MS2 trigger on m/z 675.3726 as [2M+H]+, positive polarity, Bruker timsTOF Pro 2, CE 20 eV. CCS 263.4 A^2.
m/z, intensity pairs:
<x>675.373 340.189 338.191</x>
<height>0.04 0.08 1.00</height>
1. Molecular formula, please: C17H27N3O2S
